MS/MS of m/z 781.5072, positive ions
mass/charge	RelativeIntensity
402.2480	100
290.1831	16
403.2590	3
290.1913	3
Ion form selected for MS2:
[2M+Na]+
Neutral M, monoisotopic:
379.2583
Elemental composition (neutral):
C19H33N5O3
Which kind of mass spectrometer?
Bruker timsTOF Pro 2
Collision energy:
stepped 20/40/60 eV
CCS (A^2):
279.4
